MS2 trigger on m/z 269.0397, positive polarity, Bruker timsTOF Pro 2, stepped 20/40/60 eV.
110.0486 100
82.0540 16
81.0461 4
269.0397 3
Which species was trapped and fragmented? [M+H]+
Which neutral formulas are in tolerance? C11H7ClF2N4 (-1.1 ppm), C11H9FN2O3S (+2.4 ppm), C19H8S (-8.4 ppm), C9H9ClN6S (+9.8 ppm); 48 CHNOPSFCl formulas within 10 ppm
Deduce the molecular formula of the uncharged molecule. C11H9FN2O3S
Give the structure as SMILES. O=S(=O)(Nc1cccnc1O)c1ccccc1F
